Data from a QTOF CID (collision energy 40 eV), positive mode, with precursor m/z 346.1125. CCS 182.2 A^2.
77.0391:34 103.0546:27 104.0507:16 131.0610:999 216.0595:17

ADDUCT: [M+H]+
CANDIDATE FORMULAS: C18H17ClFN3O (+2.3 ppm), C17H17FN3O2P (+2.8 ppm), C10H15N7O7 (+5.6 ppm); 72 CHNOPSFCl formulas within 10 ppm
FORMULA: C18H17ClFN3O
DIAGNOSTIC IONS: 77.0391 = phenyl
SMILES: Fc1ccc(C2CN(Cc3ccc4cn[nH]c4c3)CCO2)c(Cl)c1
